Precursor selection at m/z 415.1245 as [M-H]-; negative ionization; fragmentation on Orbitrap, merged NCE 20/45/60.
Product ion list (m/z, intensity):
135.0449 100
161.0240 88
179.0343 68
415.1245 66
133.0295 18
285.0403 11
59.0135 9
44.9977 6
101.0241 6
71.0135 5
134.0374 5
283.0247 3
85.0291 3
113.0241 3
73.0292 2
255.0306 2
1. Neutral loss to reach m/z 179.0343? C9H16O7
2. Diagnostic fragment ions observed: 179.0343 = caffeate; 113.0241 = hexuronic-acid or hexose ring fragment; 59.0135 = acetate or sugar cross-ring ion
3. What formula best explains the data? C18H24O11
4. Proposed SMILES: O=C(C=Cc1ccc(O)c(O)c1)OCC(O)COC1OC(CO)C(O)C(O)C1O
5. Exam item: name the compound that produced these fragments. Regaloside C
